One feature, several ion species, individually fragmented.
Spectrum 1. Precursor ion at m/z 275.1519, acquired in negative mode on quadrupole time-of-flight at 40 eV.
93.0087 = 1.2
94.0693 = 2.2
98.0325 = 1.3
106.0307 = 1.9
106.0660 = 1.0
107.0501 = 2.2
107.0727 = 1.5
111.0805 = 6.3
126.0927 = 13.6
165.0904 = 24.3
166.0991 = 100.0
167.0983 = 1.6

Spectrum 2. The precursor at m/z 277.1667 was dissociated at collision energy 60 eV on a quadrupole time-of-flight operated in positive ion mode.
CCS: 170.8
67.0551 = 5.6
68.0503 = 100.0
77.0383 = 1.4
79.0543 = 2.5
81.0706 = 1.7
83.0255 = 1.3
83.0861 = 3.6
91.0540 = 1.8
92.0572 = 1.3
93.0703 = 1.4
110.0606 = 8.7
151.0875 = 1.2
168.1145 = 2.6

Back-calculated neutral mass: 276.1592 from 275.1519 as [M-H]-, 276.1594 from 277.1667 as [M+H]+.
Question: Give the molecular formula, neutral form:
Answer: C14H20N4O2
Question: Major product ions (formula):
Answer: from the [M-H]- precursor, 166.0991 C8H12N3O-
Question: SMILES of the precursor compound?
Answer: Cc1noc(C)c1CNc1nnc(CC2CCCC2)o1
